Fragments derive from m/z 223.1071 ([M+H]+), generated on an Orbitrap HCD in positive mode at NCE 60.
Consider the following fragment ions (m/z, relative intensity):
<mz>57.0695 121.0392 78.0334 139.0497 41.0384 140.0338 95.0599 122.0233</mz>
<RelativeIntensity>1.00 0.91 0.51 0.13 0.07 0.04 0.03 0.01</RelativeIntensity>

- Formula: C11H14N2O3
- Inferred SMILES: O=C(O)c1cnccc1NC(=O)C(C)(C)C
